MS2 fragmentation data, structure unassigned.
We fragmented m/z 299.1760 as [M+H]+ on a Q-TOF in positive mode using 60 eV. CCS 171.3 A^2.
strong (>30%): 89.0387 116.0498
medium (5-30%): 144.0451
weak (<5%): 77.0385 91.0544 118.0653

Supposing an [M+H]+ ion, M works out to 299.1760 - 1.0073 = 298.1687 Da.
Mass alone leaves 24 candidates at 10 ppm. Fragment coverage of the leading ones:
C11H22N8S -0.3 ppm, 86%
C18H22N2O2 +2.0 ppm, 100%
C13H23ClN6 +4.9 ppm, 40%
C11H19FN8O +7.2 ppm, 86%
Note: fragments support C18H22N2O2 best. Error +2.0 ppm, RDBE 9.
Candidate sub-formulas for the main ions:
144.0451 C9H6NO+, loss of C9H17NO
118.0653 C8H8N+, loss of C10H15NO2
116.0498 C8H6N+, loss of C10H17NO2
The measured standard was N-({5-oxaspiro[3.5]nonan-8-yl}methyl)indolizine-2-carboxamide (C18H22N2O2), SMILES O=C(NCC1CCOC2(CCC2)C1)c1cc2ccccn2c1.
